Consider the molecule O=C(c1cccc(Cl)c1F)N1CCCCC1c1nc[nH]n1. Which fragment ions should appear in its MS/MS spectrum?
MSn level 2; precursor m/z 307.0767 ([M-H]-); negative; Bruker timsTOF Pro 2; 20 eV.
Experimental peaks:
128.9910 : 3% = C6H3ClF-
177.0785 : 7% = C8H9N4O-
260.0598 : 33% = C13H11ClN3O-
287.0704 : 100% = C14H12ClN4O-
307.0762 : 5% = C14H13ClFN4O-
